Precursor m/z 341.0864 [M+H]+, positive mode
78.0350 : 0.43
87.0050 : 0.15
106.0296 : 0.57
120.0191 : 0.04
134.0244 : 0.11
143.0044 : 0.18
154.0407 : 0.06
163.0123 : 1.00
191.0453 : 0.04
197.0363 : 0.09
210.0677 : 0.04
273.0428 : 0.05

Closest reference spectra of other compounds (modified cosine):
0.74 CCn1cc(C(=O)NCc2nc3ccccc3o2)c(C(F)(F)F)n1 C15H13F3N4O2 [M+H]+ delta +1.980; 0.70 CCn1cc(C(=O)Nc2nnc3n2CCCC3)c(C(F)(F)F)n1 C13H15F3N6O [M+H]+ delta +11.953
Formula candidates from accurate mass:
C9H14F6N4OS (-0.4 ppm), C14H11F3N4O3 (+2.3 ppm), C14H14ClF5N2 (+7.5 ppm), C20H9FN4O (+9.1 ppm), C16H14F2O6 (+9.6 ppm); 100 CHNOPSFCl formulas within 10 ppm
Neutral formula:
C14H11F3N4O3
Elucidated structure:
CCn1cc(C(=O)Nc2ccc3oc(=O)[nH]c3c2)c(C(F)(F)F)n1
Instrument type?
Bruker timsTOF Pro 2
CE:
60 eV
Collision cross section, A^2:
175.5
